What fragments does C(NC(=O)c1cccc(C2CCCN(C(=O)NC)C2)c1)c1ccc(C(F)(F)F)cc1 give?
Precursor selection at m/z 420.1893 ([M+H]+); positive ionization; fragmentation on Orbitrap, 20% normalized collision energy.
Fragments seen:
LARGE (> 30 %): 214.0861 [C13H12NO2+]; 420.1886 [C22H25F3N3O2+]; 263.1389
MEDIUM (5–30 %): 363.1672 [C20H22F3N2O+]; 389.1463 [C21H20F3N2O2+]
SMALL (≤ 5 %): 400.1826 [C22H24F2N3O2+]; 380.1754 [C22H23FN3O2+]
